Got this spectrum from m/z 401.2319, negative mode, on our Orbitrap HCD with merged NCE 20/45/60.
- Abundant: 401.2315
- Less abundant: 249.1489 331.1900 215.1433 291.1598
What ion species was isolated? [M-H]-
Which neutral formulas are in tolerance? C17H31FN6O4 (+0.2 ppm), C24H34O5 (-3.6 ppm), C20H30F4N4 (-3.7 ppm); 31 CHNOPSFCl formulas within 5 ppm
Neutral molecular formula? C24H34O5
Predicted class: Steroids and steroid derivatives / Bile acids, alcohols and derivatives
Candidate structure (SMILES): CC(CCC(=O)O)C1CCC2C3C(=O)CC4CC(=O)CCC4(C)C3CC(=O)C12C
What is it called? dehydrocholic acid
